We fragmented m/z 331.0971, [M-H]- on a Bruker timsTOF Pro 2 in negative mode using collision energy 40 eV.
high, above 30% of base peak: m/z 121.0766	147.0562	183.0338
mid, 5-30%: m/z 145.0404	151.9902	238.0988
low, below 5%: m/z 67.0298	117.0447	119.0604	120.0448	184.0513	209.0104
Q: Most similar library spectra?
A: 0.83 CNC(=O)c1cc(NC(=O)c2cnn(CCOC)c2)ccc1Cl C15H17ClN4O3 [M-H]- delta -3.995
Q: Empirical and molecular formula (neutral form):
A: C16H17ClN4O2
Q: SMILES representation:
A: CNC(=O)c1cc(NC(=O)c2cnn(CC3CC3)c2)ccc1Cl
